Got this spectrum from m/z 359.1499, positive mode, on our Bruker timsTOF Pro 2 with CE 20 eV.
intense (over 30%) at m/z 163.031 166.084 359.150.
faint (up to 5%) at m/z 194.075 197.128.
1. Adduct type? [M+H]+
2. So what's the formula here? C16H18F4N4O
3. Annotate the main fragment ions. 166.084 C7H11F3N+, 163.031 C8H4FN2O+
4. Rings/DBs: 8
5. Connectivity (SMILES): CN(C(=O)c1ccc2[nH]cnc2c1F)C1CCN(CC(F)(F)F)CC1
6. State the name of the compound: 4-fluoro-N-methyl-N-[1-(2,2,2-trifluoroethyl)piperidin-4-yl]-1H-1,3-benzodiazole-5-carboxamide
